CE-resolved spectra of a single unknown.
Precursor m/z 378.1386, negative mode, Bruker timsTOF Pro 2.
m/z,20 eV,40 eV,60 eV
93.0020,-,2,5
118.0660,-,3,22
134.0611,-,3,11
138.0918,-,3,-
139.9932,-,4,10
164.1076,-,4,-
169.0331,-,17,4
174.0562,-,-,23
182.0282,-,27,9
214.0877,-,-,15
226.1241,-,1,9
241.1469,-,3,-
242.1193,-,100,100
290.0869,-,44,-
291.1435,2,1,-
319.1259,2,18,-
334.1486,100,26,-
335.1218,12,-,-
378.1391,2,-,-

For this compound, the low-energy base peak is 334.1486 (C18H24NO3S-) and the high-energy base peak is 242.1193 (C15H16NO2-).
Which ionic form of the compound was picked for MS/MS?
[M-H]-
Can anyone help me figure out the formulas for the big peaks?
335.1218 C17H21NO4S-; 334.1486 C18H24NO3S-; 319.1259 C17H21NO3S-; 290.0869 C15H16NO3S-; 242.1193 C15H16NO2-; 214.0877 C13H12NO2-; 182.0282 C8H8NO2S-; 174.0562 C10H8NO2-
Which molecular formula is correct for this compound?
C19H25NO5S
Resolved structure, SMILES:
CCS(=O)(=O)c1ccc(C(C)NC(=O)C2(C(=O)O)CC3(CCC3)C2)cc1
